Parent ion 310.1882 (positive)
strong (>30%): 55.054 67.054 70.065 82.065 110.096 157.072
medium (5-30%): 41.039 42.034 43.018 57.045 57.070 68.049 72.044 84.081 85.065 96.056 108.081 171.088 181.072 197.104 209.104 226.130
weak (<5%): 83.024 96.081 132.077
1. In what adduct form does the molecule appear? [M+H]+
2. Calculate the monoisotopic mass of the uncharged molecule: 309.1801
3. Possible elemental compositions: C12H28N3O4P (-2.7 ppm), C14H23N5O3 (+2.7 ppm), C12H25F2N5S (+3.4 ppm), C14H31NO2S2 (+4.2 ppm); 6 CHNOPSFCl formulas within 5 ppm
4. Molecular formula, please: C14H23N5O3
5. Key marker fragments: 70.065 = pyrrolinium (proline/pyrrolidine immonium); 57.070 = butyl cation
6. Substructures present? methoxy; tertiary amine; pyrrolidine
7. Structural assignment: c1(OC)nc(NC2CCN(C3CCOCC3)C2)nc(OC)n1
8. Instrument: Orbitrap ID-X
9. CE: 60% (normalized)
